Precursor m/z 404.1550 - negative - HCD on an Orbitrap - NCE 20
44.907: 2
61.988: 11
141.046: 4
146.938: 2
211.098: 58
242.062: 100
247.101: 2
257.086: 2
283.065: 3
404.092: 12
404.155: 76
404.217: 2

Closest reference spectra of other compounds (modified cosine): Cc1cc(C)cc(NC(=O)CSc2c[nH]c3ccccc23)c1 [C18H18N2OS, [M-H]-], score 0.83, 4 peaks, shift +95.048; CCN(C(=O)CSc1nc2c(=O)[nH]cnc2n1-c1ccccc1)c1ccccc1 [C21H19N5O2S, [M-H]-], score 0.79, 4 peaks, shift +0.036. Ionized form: [M-H]-. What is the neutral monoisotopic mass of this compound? 405.1623. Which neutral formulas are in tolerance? C22H23N5OS (-0.1 ppm), C21H25ClFN3O2 (+0.8 ppm), C12H32N5O4PS2 (-2.6 ppm); 59 CHNOPSFCl formulas within 5 ppm. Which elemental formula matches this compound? C22H23N5OS. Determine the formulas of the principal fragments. 283.065 C14H11N4OS-; 211.098 C12H11N4-. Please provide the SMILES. CCn1c(SCC(=O)NCCc2ccccc2)nnc1-c1c[nH]c2ccccc12.
